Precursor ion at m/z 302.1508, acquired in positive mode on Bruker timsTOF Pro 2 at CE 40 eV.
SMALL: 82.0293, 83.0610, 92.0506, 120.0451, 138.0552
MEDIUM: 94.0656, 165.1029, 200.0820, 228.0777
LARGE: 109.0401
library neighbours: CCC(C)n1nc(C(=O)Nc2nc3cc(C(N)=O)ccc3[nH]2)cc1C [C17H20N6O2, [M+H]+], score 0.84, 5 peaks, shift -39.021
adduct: [M+H]+
candidate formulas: C11H22F3N3OS (-0.1 ppm), C16H19N3O3 (+2.9 ppm), C11H25F2N3S2 (-7.5 ppm); 30 CHNOPSFCl formulas within 10 ppm
formula: C16H19N3O3
smiles: Cc1c(C(=O)Nc2cccc(C(=O)O)c2)cnn1CC(C)C
